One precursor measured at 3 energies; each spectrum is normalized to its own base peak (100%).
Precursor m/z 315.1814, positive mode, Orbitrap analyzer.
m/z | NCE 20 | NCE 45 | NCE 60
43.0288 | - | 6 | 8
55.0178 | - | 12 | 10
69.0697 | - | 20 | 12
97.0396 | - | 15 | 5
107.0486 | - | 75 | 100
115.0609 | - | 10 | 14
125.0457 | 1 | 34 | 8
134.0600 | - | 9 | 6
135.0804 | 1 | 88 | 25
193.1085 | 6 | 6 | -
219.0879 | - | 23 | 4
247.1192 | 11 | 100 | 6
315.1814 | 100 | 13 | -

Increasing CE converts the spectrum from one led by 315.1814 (C17H23N4O2+) to one led by 107.0486 (C7H7O+).
Q: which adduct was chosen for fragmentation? [M+H]+. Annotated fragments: 247.1192 C12H15N4O2+, 219.0879 C10H11N4O2+, 135.0804 C9H11O+, 125.0457 C4H5N4O+, 107.0486 C7H7O+, 69.0697 C5H9+. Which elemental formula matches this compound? C17H22N4O2. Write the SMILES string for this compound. c1cc(OCC)ccc1Cc1n[nH]c(NC2CCCC2)nc1=O. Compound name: 3-(cyclopentylamino)-6-(4-ethoxybenzyl)-1,2,4-triazin-5(4H)-one.
